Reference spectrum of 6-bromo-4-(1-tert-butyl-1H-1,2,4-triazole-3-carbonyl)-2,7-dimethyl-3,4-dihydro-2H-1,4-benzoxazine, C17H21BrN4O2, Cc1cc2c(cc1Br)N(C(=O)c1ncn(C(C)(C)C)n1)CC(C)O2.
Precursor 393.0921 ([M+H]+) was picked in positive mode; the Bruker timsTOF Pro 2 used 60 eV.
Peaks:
(211.971 1.000) C8H7BrNO+ / (162.092 0.877) C10H12NO+ / (96.020 0.775) C3H2N3O+ / (134.060 0.631) / (134.097 0.257) C9H12N+ / (147.068 0.233) C7H7N4+ / (241.010 0.222) / (242.018 0.197) C10H13BrNO+
CCS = 182.9
